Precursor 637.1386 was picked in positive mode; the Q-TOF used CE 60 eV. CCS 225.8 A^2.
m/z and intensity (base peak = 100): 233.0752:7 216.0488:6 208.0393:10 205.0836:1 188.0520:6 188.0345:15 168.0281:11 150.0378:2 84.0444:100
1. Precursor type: [2M+H]+
2. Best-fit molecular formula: C13H13F3N2O2S
3. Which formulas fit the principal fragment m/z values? 168.0281 C8H7FNS+; 84.0444 C4H6NO+
4. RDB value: 7
5. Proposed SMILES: Cc1ccc(NC(=O)C2CCC(=O)N2)c(SC(F)(F)F)c1
